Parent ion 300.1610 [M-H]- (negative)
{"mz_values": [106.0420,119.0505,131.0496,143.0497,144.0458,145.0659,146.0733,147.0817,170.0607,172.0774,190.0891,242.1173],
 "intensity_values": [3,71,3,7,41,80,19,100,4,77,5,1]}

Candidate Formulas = C11H23N7OS (-0.7 ppm), C18H23NO3 (+1.6 ppm), C15H24FNO4 (-2.2 ppm), C12H24N5O2P (+5.0 ppm), C16H20FN5 (-6.6 ppm); 17 CHNOPSFCl formulas within 10 ppm
Formula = C18H23NO3
Fragments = 190.0891 C11H12NO2-; 172.0774 C11H10NO-; 147.0817 C10H11O-; 146.0733 C10H10O-; 145.0659 C10H9O-; 144.0458 C9H6NO-; 143.0497 C10H7O-; 119.0505 C8H7O-
Name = 1-hydroxy-N-{6-oxaspiro[2.5]octan-1-yl}-5,6,7,8-tetrahydronaphthalene-2-carboxamide
Smiles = c1(O)c(C(=O)NC2CC23CCOCC3)ccc2c1CCCC2
Instrument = Bruker timsTOF Pro 2
Collision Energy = 60 eV
Ccs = 178.5
